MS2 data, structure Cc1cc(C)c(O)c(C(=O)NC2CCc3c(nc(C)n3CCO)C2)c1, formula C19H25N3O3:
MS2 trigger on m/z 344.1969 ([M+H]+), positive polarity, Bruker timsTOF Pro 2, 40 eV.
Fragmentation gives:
94.065:2 120.081:3 135.092:3 138.092:13 149.060:6 153.103:5 179.118:100 196.145:82
CCS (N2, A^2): 187.2
